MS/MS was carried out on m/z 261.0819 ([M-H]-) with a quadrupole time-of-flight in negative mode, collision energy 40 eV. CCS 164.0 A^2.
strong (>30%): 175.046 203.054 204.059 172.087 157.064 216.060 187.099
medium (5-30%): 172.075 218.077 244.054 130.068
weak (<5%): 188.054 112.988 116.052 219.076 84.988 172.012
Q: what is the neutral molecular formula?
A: C12H14N4OS
Q: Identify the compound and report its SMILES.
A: CCc1ccc(-c2nnc(SCC(N)=O)[nH]2)cc1
